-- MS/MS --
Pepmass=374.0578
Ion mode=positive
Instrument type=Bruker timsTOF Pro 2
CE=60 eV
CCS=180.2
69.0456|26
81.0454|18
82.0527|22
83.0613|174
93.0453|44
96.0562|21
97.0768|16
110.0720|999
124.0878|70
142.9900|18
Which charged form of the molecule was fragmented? [M+H]+. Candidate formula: C14H16ClN3O5S. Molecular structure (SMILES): CCN(c1cnn(C)c1)S(=O)(=O)c1ccc(OCC(=O)O)c(Cl)c1.
